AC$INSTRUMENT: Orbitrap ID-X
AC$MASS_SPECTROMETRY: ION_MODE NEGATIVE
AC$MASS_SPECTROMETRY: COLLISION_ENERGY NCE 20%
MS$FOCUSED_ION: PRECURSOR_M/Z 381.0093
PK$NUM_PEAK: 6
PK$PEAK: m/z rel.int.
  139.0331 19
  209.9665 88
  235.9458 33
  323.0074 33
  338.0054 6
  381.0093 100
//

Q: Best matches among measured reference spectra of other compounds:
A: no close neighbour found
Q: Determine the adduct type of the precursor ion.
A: [M-H]-
Q: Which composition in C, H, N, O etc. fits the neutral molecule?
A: C16H11BrN6O
Q: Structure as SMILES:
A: c1(Br)ccc2c(NC(=O)c3cc(-c4cccnc4)n[nH]3)n[nH]c2c1
